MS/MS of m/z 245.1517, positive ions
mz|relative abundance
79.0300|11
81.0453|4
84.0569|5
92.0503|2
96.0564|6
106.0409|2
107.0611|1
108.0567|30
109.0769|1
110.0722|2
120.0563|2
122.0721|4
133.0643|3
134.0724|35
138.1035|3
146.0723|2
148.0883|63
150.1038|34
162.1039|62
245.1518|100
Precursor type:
[M+H]+
Monoisotopic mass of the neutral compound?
244.1436
Which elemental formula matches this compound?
C12H16N6
What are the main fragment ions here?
162.1039 C9H12N3+; 148.0883 C8H10N3+; 134.0724 C7H8N3+
rdbe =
8
Contained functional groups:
piperidine; pyrimidine
Give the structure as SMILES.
n1cccnc1N1CCCCC1c1n[nH]c(C)n1
Name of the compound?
2-[2-(5-methyl-1H-1,2,4-triazol-3-yl)piperidin-1-yl]pyrimidine
Which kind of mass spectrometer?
Bruker timsTOF Pro 2
Which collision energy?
20/40/60 eV combined
Collision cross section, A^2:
152.4
